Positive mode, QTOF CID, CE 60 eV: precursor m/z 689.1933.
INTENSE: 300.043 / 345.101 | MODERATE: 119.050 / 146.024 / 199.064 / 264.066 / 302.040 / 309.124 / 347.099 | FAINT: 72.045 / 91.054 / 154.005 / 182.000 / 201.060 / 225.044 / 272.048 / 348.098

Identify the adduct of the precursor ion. [2M+H]+
Provide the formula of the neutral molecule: C18H17ClN2O3
Are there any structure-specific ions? 91.054 = benzyl/tropylium
Proposed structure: CN(C)C(=O)c1ccc(Cl)c(NC(=O)C2COc3ccccc32)c1
